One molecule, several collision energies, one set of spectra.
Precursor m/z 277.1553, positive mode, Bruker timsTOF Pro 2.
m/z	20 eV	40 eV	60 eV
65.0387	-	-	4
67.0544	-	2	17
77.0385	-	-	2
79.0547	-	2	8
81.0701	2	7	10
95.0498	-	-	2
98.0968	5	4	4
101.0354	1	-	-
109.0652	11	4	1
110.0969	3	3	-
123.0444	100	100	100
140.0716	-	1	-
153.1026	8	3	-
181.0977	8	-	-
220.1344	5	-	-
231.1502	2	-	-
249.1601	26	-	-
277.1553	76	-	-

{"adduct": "[M+H]+", "formula": "C15H20N2O3", "smiles": "C12CCCCC1NC(=O)CN2C(=O)c1cc(C)c(C)o1", "name": "4-(4,5-dimethylfuran-2-carbonyl)-decahydroquinoxalin-2-one"}
